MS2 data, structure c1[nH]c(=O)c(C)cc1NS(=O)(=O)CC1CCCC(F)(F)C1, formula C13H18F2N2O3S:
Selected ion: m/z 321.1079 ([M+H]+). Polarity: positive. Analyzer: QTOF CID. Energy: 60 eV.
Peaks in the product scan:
77.039 ; intensité 2
78.035 ; intensité 10
79.042 ; intensité 4
80.050 ; intensité 8
91.055 ; intensité 3 [C7H7+]
93.071 ; intensité 2
96.045 ; intensité 74 [C5H6NO+]
97.052 ; intensité 100
106.053 ; intensité 3 [C6H6N2+]
107.061 ; intensité 17 [C6H7N2+]
123.056 ; intensité 2 [C6H7N2O+]
124.064 ; intensité 35 [C6H8N2O+]
